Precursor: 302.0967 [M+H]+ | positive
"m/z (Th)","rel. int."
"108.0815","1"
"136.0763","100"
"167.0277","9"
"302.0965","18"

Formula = C15H15N3O2S
Groups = thiophene; pyrimidine
Smiles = Cc1csc2c(=O)n(Cc3nc4c(o3)CCCC4)cnc12
Name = 7-methyl-3-[(4,5,6,7-tetrahydro-1,3-benzoxazol-2-yl)methyl]-3H,4H-thieno[3,2-d]pyrimidin-4-one
Instrument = Bruker timsTOF Pro 2
Collision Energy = 20 eV
Ccs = 171.2
